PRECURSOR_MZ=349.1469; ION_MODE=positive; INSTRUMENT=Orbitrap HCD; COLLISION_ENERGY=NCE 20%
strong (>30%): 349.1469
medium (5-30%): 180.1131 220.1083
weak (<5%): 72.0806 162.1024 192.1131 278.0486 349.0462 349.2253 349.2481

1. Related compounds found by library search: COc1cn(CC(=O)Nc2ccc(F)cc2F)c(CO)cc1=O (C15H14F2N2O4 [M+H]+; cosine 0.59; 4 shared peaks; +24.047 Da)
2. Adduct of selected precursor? [M+H]+
3. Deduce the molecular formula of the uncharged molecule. C17H18F2N4O2
4. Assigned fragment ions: 220.1083 C11H14N3O2+, 180.1131 C9H14N3O+
5. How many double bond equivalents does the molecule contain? 10
6. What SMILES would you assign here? N1(c2nc(C)cc(OCC(=O)Nc3ccc(F)cc3F)n2)CCCC1
